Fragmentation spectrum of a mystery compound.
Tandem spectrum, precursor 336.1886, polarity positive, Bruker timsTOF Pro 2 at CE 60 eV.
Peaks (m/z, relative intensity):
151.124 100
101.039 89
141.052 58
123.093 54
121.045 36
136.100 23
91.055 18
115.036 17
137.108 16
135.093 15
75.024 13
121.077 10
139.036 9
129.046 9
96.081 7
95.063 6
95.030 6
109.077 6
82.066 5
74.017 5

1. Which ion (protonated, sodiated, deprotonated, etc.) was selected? [M+H]+
2. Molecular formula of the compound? C18H23F2N3O
3. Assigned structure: CCc1nn(C)c(CC)c1CC(=O)NC(C)c1cccc(F)c1F
